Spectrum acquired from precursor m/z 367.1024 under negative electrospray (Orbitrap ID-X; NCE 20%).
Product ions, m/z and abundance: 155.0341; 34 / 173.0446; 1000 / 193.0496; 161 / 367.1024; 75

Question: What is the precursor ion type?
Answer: [M-H]-
Question: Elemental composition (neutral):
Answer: C17H20O9
Question: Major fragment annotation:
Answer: 193.0496 C10H9O4-; 173.0446 C7H9O5-; 155.0341 C7H7O4-
Question: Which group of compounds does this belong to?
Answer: Organooxygen compounds / Alcohols and polyols
Question: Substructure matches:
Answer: carboxylic acid, ester, phenol, alcohol, methoxy, benzene ring
Question: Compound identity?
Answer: 4-Feruloylquinic acid
Question: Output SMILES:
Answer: COc1cc(C=CC(=O)OC2C(O)CC(O)(C(=O)O)CC2O)ccc1O
Question: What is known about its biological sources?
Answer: Coffea canephora, Coffea arabica
